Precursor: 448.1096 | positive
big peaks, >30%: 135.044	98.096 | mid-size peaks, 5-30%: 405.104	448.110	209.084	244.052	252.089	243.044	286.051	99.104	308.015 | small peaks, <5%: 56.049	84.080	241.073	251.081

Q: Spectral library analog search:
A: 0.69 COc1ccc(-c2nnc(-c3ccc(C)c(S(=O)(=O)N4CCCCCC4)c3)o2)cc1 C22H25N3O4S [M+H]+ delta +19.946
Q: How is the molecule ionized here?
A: [M+H]+
Q: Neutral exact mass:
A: 447.1020
Q: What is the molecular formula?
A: C21H22ClN3O4S
Q: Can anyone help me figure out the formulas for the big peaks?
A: 251.081 C15H11N2O2+; 99.104 C6H13N+; 98.096 C6H12N+; 84.080 C5H10N+; 56.049 C3H6N+
Q: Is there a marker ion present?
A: 84.080 = tetrahydropyridinium (piperidine type)
Q: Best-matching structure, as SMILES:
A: COc1ccc(-c2nnc(-c3ccc(Cl)c(S(=O)(=O)N4CCC(C)CC4)c3)o2)cc1
Q: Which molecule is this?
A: 1-{2-CHLORO-5-[5-(4-METHOXYPHENYL)-1,3,4-OXADIAZOL-2-YL]BENZENESULFONYL}-4-METHYLPIPERIDINE
Q: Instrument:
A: Orbitrap ID-X
Q: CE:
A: NCE 45
